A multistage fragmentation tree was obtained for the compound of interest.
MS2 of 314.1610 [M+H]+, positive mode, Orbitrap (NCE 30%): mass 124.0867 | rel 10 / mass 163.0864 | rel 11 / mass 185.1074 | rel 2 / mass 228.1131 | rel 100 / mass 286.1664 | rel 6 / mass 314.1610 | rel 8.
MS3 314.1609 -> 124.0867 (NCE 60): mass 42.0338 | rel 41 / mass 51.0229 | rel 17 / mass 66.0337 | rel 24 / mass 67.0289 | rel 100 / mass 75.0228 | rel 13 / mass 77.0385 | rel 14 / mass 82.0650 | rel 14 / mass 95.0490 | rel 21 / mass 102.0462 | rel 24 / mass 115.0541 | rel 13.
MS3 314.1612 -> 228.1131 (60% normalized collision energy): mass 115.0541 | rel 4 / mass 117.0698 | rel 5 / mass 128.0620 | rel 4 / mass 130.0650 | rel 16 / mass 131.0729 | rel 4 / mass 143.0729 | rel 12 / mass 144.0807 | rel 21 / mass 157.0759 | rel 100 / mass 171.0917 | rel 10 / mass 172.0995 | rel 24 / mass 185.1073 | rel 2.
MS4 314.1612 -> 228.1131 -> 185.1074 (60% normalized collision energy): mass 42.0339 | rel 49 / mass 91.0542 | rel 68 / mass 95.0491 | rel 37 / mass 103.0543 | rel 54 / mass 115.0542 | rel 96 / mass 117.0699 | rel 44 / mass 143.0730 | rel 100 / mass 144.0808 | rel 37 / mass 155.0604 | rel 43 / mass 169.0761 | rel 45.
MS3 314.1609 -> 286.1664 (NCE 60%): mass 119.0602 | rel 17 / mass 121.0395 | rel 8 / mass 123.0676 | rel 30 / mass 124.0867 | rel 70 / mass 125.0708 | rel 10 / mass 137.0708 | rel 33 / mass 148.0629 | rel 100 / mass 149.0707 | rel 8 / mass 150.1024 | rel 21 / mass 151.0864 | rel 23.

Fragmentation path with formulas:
C16H20N5O2+ -(C3H6N2O)-> C13H14N3O+ -(CHNO)-> C12H13N2+
C16H20N5O2+ -(CO)-> C15H20N5O+
Formula	C16H19N5O2
Smiles	Cn1nccc1-c1ccc(CCNC(=O)N2CCNC2=O)cc1
